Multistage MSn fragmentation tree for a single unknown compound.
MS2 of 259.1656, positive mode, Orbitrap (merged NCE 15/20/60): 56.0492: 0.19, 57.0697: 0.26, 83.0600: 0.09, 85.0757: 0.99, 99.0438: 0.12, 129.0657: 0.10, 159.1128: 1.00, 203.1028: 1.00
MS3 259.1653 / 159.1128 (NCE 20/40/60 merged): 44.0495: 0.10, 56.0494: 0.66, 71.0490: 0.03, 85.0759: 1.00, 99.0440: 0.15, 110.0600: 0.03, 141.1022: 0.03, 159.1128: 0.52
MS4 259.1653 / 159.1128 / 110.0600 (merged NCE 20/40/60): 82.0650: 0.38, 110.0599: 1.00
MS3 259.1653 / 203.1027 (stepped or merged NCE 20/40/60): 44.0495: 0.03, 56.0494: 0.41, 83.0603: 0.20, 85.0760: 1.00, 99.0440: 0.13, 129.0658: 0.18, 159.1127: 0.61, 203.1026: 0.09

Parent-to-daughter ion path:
C12H23N2O4+, minus C5H8O2 gives C7H15N2O2+, minus CH7NO gives C6H8NO+
C12H23N2O4+, minus C4H8 gives C8H15N2O4+
Name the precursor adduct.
[M+H]+
So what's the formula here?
C12H22N2O4
Top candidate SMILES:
COC(=O)CC1CN(C(=O)OC(C)(C)C)CCN1
